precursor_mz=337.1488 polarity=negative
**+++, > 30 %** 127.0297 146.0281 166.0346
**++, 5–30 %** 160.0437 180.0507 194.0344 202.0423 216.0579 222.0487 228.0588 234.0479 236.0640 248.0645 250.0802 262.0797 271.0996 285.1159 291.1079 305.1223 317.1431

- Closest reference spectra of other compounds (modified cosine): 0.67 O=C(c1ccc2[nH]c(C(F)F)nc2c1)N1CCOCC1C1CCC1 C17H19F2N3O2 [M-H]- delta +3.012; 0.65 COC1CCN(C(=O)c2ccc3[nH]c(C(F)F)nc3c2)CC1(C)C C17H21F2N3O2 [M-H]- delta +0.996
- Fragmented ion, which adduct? [M-H]-
- What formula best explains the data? C16H20F2N4O2
- Give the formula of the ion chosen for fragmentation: C16H19F2N4O2-
- Annotate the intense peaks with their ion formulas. 291.1079 C14H13F2N4O-, 248.0645 C12H8F2N3O-, 236.0640 C11H8F2N3O-, 222.0487 C10H6F2N3O-, 216.0579 C11H7FN3O-, 166.0346 C8H4F2N2-, 146.0281 C8H3FN2-, 127.0297 C8H3N2-
- Give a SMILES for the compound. CC1CN(CCO)CCN1C(=O)c1ccc2[nH]c(C(F)F)nc2c1
- MS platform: Bruker timsTOF Pro 2
- Collision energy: 60 eV
- CCS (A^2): 185.0
